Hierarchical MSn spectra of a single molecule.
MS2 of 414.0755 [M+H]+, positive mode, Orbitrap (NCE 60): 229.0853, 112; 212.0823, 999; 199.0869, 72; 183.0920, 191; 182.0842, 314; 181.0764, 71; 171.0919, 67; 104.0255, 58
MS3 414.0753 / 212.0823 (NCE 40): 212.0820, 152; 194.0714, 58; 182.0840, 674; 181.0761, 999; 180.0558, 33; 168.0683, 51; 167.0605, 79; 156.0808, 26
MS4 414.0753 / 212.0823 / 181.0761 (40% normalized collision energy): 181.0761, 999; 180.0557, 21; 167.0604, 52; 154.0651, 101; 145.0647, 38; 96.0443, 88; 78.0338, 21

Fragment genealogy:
C19H16N3O6S+, minus C7H6O5S gives C12H10N3O+, minus HNO gives C12H9N2+
Give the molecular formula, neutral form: C19H15N3O6S. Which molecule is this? Alofanib. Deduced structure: Cc1cc([N+](=O)[O-])c(NS(=O)(=O)c2cccc(C(=O)O)c2)cc1-c1cccnc1.
